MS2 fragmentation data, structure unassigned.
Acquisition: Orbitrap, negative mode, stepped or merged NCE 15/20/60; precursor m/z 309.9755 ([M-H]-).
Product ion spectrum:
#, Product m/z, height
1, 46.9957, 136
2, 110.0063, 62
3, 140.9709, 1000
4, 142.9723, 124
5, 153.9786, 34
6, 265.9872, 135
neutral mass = 310.9841
precursor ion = C13H9ClNO2S2-
fragments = 265.9872 C12H9ClNS2-; 153.9786 C6H4NS2-; 142.9723 C6H4ClS-; 140.9709 C5H3NS2-; 110.0063 C5H4NS-; 46.9957 CH3S-
neutral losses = CO2 (carbon dioxide) to 265.9872
formula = C13H10ClNO2S2
rdbe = 9
groups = carboxylic acid, thioether, benzene ring, pyridine, aryl chloride
smiles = O=C(O)CSc1cccnc1Sc1ccc(Cl)cc1
